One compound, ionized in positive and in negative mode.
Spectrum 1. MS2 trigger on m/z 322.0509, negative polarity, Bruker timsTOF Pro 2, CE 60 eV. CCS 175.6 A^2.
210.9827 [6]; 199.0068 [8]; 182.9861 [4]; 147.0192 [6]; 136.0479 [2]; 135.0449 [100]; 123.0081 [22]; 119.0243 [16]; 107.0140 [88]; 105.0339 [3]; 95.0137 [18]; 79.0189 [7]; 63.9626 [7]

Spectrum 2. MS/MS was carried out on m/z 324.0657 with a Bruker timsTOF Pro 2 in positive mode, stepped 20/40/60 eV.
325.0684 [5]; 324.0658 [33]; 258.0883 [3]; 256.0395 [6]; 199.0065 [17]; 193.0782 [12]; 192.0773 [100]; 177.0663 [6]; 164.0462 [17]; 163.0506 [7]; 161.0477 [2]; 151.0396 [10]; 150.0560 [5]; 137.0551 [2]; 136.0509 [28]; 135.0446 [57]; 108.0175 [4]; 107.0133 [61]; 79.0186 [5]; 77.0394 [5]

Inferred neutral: 323.0582 from 322.0509 as [M-H]-, 323.0584 from 324.0657 as [M+H]+
formula: C13H13N3O5S
fragments: from the [M-H]- precursor, 199.0068 C8H7O4S-; 135.0449 C8H7O2-; 107.0140 C6H3O2-; 79.0189 C5H3O-; 63.9626 O2S-
name: N-(5-cyclopropyl-1,2,4-oxadiazol-3-yl)-2,3-dihydro-1,4-benzodioxine-6-sulfonamide
smiles: O=S(=O)(Nc1noc(C2CC2)n1)c1ccc2c(c1)OCCO2
